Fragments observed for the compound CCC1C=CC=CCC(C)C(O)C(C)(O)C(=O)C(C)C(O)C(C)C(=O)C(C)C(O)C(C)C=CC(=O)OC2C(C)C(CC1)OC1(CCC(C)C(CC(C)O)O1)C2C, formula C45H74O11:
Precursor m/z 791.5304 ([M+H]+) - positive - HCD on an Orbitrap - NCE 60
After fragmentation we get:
Product m/z = 67.0541 69.0697 79.0540 81.0697 91.0541 93.0697 95.0853 105.0698 107.0854 109.1010 119.0855 121.1010
height = 64 50 39 63 46 67 100 49 77 44 42 30
